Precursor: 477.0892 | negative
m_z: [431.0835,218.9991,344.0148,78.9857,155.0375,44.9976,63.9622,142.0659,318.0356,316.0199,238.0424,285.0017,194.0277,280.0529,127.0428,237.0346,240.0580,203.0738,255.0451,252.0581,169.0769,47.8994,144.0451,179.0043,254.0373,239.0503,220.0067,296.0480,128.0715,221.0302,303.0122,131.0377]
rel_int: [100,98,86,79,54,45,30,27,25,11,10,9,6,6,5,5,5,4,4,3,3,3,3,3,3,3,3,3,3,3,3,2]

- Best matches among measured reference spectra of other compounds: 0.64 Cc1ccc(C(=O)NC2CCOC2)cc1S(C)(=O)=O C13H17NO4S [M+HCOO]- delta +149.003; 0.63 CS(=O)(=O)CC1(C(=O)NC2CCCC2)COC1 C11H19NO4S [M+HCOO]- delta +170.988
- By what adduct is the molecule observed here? [M+HCOO]-
- Elemental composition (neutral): C21H21ClN2O4S
- Formula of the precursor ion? C22H22ClN2O6S-
- Annotated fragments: 431.0835 C21H20ClN2O4S-; 344.0148 C17H11ClNO3S-; 78.9857 CH3O2S-
- Connectivity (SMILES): c12ccccc1n(Cc1ccc(Cl)cc1)cc2S(=O)(=O)CC(=O)N1CCOCC1
- Instrument: Orbitrap ID-X, MSn scans merged into one pseudo-MS2
- Energy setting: NCE 15/20/40/60 merged
